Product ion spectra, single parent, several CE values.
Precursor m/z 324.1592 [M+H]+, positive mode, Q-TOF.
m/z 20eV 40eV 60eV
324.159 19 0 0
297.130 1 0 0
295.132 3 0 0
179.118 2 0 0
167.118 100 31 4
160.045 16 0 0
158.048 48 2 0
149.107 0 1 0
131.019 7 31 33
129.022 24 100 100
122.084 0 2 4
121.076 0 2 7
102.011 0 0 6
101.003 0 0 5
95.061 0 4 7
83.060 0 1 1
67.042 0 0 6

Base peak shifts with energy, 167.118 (C9H15N2O+) first, then 129.022 (C5H6ClN2+) at the top of the ramp.
Question: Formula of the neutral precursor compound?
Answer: C15H22ClN5O
Question: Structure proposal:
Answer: Cn1cc(Cl)c(CNCC2CCCOC2c2ccnn2C)n1
